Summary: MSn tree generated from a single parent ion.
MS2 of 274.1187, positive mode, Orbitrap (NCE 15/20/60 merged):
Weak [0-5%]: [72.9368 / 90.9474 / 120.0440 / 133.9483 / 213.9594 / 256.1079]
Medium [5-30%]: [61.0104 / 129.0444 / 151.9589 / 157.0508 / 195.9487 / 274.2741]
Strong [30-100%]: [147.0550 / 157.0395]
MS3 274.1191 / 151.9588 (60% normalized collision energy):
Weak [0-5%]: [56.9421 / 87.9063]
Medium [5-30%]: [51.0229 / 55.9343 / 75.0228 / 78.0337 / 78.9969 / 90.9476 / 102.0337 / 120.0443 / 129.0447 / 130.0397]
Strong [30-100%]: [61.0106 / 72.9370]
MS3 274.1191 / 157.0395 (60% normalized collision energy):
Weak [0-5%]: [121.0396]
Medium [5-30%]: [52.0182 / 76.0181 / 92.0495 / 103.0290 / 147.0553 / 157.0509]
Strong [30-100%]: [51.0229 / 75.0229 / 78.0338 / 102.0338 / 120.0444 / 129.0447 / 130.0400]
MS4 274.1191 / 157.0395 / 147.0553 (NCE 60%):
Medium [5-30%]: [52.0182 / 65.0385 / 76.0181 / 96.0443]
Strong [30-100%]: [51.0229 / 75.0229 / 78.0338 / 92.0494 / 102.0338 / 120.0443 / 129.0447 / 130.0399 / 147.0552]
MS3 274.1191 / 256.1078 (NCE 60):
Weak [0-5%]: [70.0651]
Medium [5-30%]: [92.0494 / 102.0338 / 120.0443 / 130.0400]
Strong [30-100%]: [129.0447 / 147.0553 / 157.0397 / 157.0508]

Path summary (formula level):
C14H16N3O3+, minus C5H11NO2 gives C9H5N2O+
C14H16N3O3+, minus H2O gives C14H14N3O2+
adduct	[M+H]+
formula	C14H15N3O3
smiles	O=C(O)CCCCNC(=O)c1ccc2nccnc2c1
